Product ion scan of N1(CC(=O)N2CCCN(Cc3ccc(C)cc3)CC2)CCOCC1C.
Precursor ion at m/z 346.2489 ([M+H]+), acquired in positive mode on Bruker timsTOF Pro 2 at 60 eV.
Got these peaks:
77.0392 (8, C6H5+), 79.0549 (8, C6H7+), 103.0547 (6, C8H7+), 105.0704 (47, C8H9+), 112.0761 (3, C6H10NO+), 114.0918 (100, C6H12NO+)
CCS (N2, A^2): 183.4
